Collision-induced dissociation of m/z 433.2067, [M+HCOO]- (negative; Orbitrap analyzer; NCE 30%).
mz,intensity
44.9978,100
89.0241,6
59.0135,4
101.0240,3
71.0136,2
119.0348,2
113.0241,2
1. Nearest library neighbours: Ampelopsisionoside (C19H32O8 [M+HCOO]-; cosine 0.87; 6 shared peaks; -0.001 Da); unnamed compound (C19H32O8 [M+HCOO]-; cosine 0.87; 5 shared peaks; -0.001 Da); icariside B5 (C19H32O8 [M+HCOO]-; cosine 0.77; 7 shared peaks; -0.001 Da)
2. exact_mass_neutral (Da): 388.2097
3. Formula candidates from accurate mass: C23H30ClFN2 (+0.9 ppm), C18H35F3OS2 (+0.9 ppm), C19H32O8 (-3.1 ppm), C15H29ClN8O2 (-4.4 ppm); 33 CHNOPSFCl formulas within 5 ppm
4. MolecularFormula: C19H32O8
5. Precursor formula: C20H33O10-
6. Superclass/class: Lipids and lipid-like molecules / Prenol lipids
7. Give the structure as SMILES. CC(=O)C=CC1(O)C(C)CC(OC2OC(CO)C(O)C(O)C2O)CC1(C)C
8. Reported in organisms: Breynia fruticosa, Boscia salicifolia
